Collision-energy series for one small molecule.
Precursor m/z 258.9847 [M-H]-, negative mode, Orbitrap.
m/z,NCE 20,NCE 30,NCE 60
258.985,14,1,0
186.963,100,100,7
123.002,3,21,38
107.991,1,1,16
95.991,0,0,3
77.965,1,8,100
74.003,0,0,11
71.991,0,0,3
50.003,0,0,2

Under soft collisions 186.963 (C5H3N2O2S2-) leads; under hard collisions 77.965 (NO2S-) leads.
{"fragments": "186.963 C5H3N2O2S2-, 107.991 C5H2NS-, 77.965 NO2S-", "formula": "C8H8N2O4S2", "smiles": "N#Cc1sccc1S(=O)(=O)NCCC(=O)O"}
